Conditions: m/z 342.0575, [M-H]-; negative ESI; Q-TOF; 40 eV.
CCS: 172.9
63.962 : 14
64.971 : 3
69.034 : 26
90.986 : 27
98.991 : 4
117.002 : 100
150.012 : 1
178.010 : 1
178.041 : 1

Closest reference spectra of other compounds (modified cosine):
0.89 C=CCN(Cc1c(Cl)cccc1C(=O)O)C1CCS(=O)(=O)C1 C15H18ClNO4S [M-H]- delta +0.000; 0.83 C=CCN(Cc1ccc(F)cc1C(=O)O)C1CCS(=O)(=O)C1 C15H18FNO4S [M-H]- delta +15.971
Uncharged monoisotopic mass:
343.0645
Possible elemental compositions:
C15H18ClNO4S (+0.8 ppm), C16H11ClFN5O (+3.4 ppm), C6H17ClF3N7S2 (+5.9 ppm), C10H18FN3O5S2 (-7.0 ppm), C11H14ClN7O2S (+8.6 ppm); 100 CHNOPSFCl formulas within 10 ppm
Predicted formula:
C15H18ClNO4S
Elemental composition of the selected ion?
C15H17ClNO4S-
What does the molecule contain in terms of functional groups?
carboxylic acid, sulfone, tertiary amine, benzene ring, aryl chloride
Assigned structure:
c1(Cl)cccc(C(=O)O)c1CN(C1CC1)C1CCS(=O)(=O)C1
Any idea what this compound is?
3-chloro-2-{[cyclopropyl(1,1-dioxo-1lambda6-thiolan-3-yl)amino]methyl}benzoic acid
